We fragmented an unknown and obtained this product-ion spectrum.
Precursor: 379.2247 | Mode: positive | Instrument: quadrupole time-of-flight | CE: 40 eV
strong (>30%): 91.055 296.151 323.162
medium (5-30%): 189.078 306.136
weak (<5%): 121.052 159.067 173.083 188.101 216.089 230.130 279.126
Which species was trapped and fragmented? [M+H]+. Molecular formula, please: C21H26N6O. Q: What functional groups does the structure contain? lactam; aniline nitrogen; benzene ring; pyrazole; pyrimidine. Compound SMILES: CC(C)(C)n1ncc2c(NCC3CC(=O)N(Cc4ccccc4)C3)ncnc21.
